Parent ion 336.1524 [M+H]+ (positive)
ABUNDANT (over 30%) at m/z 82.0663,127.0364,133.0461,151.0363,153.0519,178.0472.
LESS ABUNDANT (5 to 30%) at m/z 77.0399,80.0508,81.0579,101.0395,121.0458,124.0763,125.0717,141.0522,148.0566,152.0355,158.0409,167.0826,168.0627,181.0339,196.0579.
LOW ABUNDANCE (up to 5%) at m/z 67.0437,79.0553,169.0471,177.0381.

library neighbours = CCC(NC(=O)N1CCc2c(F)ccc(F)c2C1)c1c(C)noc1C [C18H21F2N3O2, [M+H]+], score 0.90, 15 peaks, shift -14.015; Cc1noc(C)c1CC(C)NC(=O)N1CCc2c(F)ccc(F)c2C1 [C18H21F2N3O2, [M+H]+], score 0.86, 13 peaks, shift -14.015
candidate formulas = C17H19F2N3O2 (+1.8 ppm), C12H20ClF2N7 (+4.3 ppm), C11H22ClN7O3 (-6.4 ppm), C12H25F3NO4P (-6.6 ppm), C12H22FN5O3S (+7.1 ppm); 45 CHNOPSFCl formulas within 10 ppm
formula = C17H19F2N3O2
fragments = 178.0472 C10H6F2N+, 153.0519 C9H7F2+, 127.0364 C7H5F2+
smiles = Cc1noc(C)c1C(C)NC(=O)N1CCc2c(F)cc(F)cc2C1
instrument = Bruker timsTOF Pro 2
collision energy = 60 eV
ccs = 180.5
